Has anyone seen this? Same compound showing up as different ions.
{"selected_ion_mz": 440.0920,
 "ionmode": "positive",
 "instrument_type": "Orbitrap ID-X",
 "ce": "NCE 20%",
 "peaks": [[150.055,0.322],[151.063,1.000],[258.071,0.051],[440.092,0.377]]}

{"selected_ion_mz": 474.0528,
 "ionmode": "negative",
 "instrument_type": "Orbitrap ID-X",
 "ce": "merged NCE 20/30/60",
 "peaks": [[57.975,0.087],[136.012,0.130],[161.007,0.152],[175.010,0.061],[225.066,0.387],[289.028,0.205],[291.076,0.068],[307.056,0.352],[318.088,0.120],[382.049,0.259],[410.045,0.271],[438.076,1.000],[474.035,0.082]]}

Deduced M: 439.0847 from 440.0920 as [M+H]+, 439.0834 from 474.0528 as [M+Cl]-.
Formula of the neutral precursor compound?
C21H17N3O6S
Give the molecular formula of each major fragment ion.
from the [M+Cl]- precursor, 438.076 C21H16N3O6S-, 410.045 C19H12N3O6S-, 307.056 C17H11N2O2S-, 225.066 C13H9N2O2-
2D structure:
CN1C(=O)c2cc(S(=O)(=O)Nc3ccc4c(c3)OCCO4)ccc2Oc2cccnc21
